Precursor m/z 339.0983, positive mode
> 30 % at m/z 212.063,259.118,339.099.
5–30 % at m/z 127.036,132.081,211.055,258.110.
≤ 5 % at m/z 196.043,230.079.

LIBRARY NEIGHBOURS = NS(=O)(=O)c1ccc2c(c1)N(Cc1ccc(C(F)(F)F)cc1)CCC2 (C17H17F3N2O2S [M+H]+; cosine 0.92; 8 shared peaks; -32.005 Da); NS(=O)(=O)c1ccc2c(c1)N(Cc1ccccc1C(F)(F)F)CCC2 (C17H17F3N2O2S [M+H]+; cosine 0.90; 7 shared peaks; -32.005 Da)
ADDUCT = [M+H]+
NEUTRAL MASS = 338.0901
CANDIDATE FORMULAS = C11H19F4O5P (+1.2 ppm), C16H16F2N2O2S (+2.9 ppm), C21H19ClS (+4.2 ppm); 97 CHNOPSFCl formulas within 10 ppm
FORMULA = C16H16F2N2O2S
FRAGMENTS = 259.118 C16H15F2N+; 258.110 C16H14F2N+; 132.081 C9H10N+
SMILES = NS(=O)(=O)c1ccc2c(c1)N(Cc1cc(F)cc(F)c1)CCC2
INSTRUMENT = Bruker timsTOF Pro 2
COLLISION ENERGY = 20 eV
CCS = 175.6
